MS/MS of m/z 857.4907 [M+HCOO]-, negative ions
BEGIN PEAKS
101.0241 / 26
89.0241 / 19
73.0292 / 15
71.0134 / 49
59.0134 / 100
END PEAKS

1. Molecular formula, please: C43H72O14
2. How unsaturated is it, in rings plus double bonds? 8
3. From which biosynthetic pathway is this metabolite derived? Terpenoids > Triterpenoids > Cucurbitane triterpenoids
4. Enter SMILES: OC1C(O)C(CO)OC(OC(C=C(C)C)C(O)C(C)C2CCC3(C)C4C(OC)C=C5C(CCC(OC6OC(CO)C(O)C(O)C6O)C5(C)C)C4(C)CCC23C)C1O
5. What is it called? Karaviloside V
6. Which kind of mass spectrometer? Orbitrap ID-X
7. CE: 60% (normalized)
